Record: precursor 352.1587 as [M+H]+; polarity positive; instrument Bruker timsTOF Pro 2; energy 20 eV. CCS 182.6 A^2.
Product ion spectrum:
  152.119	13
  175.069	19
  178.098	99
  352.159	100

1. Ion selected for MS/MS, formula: C16H20F2N5O2+
2. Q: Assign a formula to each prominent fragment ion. 175.069 C7H9F2N2O+
3. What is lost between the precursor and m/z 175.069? C9H11N3O
4. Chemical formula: C16H19F2N5O2
5. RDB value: 9
6. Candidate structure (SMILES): CN(C)c1cc(CNC(=O)Nc2cccc(OCC(F)F)n2)ccn1
7. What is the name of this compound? 1-[6-(2,2-difluoroethoxy)pyridin-2-yl]-3-{[2-(dimethylamino)pyridin-4-yl]methyl}urea
